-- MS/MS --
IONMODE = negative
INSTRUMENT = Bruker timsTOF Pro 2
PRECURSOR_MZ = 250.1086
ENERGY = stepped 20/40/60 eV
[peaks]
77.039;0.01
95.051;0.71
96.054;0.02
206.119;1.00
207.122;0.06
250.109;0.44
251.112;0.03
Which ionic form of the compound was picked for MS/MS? [M-H]-
Which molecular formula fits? C13H17NO4
Neutral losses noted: CO2 (carbon dioxide) to 206.119
Functional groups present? carboxylic acid, amide, piperidine, furan
Proposed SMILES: CCc1ccc(C(=O)N2CCCC(C(=O)O)C2)o1
